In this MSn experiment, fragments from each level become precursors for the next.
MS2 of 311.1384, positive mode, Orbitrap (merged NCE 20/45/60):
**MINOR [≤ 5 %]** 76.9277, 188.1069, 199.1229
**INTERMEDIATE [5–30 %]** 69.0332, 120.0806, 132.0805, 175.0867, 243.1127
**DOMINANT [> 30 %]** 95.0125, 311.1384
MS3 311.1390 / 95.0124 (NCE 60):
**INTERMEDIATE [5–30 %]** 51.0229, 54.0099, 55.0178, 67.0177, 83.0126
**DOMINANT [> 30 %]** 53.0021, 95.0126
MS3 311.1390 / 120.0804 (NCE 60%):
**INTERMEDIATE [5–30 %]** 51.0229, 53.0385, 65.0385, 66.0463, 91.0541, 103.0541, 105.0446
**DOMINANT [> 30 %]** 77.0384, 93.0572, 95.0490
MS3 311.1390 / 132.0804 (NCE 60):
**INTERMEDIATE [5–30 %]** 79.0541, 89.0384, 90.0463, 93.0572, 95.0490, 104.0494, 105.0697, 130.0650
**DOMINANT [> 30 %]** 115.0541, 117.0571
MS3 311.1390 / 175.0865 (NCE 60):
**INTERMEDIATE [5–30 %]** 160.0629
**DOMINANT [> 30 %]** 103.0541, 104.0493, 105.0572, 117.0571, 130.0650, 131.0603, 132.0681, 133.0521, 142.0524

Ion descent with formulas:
C18H19N2O3+, minus C13H16N2O gives C5H3O2+
C18H19N2O3+, minus C10H9NO3 gives C8H10N+
C18H19N2O3+, minus C9H9NO3 gives C9H10N+
C18H19N2O3+, minus C8H8O2 gives C10H11N2O+
{"adduct": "[M+H]+", "formula": "C18H18N2O3", "smiles": "C1c2cc(NC(=O)C3CC3)ccc2CCN1C(=O)c1ccco1"}
